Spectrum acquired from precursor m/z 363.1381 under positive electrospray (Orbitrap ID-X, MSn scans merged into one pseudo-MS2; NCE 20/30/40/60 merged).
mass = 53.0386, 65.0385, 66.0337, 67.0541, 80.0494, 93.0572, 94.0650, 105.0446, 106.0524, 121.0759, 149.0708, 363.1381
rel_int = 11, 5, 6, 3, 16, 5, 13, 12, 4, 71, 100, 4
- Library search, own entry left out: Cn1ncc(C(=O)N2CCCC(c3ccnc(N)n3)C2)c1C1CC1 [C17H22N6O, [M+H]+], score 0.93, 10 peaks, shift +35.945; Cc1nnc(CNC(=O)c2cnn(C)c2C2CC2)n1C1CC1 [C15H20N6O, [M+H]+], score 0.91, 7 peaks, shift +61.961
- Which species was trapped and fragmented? [M+H]+
- Molecular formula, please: C18H20ClFN4O
- Peak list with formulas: 149.0708 C8H9N2O+, 121.0759 C7H9N2+, 105.0446 C6H5N2+, 80.0494 C5H6N+, 53.0386 C4H5+
- Predicted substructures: amide; aniline nitrogen; benzene ring; pyrrolidine; pyrazole; aryl fluoride; aryl chloride
- Structure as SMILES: Cn1ncc(C(=O)NC2CCN(c3ccc(Cl)c(F)c3)C2)c1C1CC1
- Compound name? N-[1-(4-chloro-3-fluorophenyl)pyrrolidin-3-yl]-5-cyclopropyl-1-methyl-1H-pyrazole-4-carboxamide
